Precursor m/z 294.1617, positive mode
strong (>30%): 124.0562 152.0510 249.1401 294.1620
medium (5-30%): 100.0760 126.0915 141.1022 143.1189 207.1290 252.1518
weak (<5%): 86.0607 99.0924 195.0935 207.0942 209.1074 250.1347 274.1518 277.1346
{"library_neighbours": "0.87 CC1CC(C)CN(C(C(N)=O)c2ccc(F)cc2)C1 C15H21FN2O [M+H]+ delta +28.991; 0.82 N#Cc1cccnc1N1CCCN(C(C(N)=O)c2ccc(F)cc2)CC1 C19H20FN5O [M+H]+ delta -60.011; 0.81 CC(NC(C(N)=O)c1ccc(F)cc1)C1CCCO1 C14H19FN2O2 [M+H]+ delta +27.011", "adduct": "[M+H]+", "formula": "C15H20FN3O2", "precursor_ion": "C15H21FN3O2+", "groups": "amide, tertiary amine, benzene ring, aryl fluoride", "smiles": "CC(=O)N1CCCN(C(C(N)=O)c2ccc(F)cc2)CC1", "instrument": "Bruker timsTOF Pro 2", "collision_energy": "20 eV", "ccs": "164.3"}
